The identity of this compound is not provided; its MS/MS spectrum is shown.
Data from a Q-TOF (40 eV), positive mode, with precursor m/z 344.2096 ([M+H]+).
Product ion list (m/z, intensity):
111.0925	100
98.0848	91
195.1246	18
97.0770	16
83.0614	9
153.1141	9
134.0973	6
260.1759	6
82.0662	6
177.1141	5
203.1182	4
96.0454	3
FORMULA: C18H25N5O2
SMILES: Cc1nc(CN2CCN(CC(=O)Nc3c(C)cccc3C)CC2)no1
